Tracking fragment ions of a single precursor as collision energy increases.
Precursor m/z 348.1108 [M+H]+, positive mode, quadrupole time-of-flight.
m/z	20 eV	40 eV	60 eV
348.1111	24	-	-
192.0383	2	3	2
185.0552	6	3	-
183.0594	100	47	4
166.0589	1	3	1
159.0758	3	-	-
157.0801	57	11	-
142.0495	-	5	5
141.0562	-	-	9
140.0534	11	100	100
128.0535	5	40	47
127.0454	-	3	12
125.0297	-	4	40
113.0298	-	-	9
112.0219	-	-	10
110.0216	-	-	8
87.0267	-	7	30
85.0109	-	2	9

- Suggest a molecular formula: C13H16F3N5OS
- What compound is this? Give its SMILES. CCc1cnc(CCNC(=O)Nc2cnn(CC(F)(F)F)c2)s1
